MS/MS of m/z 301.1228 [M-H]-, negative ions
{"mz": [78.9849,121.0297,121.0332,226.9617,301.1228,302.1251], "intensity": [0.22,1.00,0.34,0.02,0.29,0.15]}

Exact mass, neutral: 302.1300. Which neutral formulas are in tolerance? C13H22N2O4S (+0.2 ppm), C8H17F3N6O3 (-4.5 ppm), C9H18N8O2S (+9.0 ppm); 42 CHNOPSFCl formulas within 10 ppm. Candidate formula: C13H22N2O4S. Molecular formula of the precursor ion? C13H21N2O4S-. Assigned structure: N1(C2CC2C)CC(NC(=O)C(C)(C)S(C)(=O)=O)CC1=O. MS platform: Bruker timsTOF Pro 2. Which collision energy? 20 eV. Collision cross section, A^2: 192.1.
